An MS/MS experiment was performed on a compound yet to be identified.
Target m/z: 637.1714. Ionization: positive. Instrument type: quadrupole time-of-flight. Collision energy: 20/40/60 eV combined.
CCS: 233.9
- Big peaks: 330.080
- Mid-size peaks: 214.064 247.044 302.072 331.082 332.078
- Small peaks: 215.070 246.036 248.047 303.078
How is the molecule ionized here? [2M+Na]+. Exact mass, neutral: 307.0903. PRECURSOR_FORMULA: C26H28F2N10NaO2S2+. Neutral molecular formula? C13H14FN5OS. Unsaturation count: 9. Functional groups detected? lactam, thioether, benzene ring, aryl fluoride. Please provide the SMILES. Cn1nnnc1SC1CCCN(c2cccc(F)c2)C1=O.
